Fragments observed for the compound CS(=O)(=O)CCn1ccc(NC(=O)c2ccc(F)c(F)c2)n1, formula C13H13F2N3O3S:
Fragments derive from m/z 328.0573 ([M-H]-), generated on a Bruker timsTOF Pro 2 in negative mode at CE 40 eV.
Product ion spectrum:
INTENSE (over 30%): 108.0209 [C4H2N3O-] 222.0488 [C10H6F2N3O-]
MODERATE (5 to 30%): 113.0215 [C6H3F2-]
